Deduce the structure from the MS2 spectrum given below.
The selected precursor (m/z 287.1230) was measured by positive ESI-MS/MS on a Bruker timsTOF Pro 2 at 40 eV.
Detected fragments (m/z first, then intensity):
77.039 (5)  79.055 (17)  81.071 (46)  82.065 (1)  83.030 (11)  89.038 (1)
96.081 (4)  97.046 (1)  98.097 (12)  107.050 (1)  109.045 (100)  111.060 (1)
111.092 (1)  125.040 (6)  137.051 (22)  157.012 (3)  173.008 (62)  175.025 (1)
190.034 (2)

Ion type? [M+H]+
Give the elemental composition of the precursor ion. C13H20FN2O2S+
Q: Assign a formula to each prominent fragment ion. 173.008 C7H6FO2S+; 109.045 C7H6F+; 81.071 C6H9+
Identify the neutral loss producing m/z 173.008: C6H14N2
Empirical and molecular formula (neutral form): C13H19FN2O2S
Unsaturation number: 5
Can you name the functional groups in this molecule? primary amine; sulfonamide; benzene ring; aryl fluoride
Resolved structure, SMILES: Cc1ccc(F)c(S(=O)(=O)NC2CCCC2CN)c1
